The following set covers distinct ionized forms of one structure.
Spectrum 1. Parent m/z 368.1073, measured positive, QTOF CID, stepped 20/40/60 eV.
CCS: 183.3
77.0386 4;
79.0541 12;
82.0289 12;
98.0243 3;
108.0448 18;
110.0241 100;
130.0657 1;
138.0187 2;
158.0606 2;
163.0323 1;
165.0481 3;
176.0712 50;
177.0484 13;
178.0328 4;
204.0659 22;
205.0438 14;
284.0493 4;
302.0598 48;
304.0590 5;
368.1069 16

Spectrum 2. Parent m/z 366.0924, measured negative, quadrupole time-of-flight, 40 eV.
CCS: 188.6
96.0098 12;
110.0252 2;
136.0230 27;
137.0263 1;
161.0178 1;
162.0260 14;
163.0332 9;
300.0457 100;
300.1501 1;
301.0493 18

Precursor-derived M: 367.1000 from 368.1073 as [M+H]+; 367.0997 from 366.0924 as [M-H]-.
Formula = C19H17N3O3S
Fragments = from the [M-H]- precursor, 300.0457 C14H10N3O3S-, 163.0332 C8H7N2S-, 162.0260 C8H6N2S-, 136.0230 C7H6NS-, 96.0098 C4H2NO2-
Smiles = N#Cc1c(NC(=O)CN2C(=O)C3C4C=CC(C4)C3C2=O)sc2c1CCC2
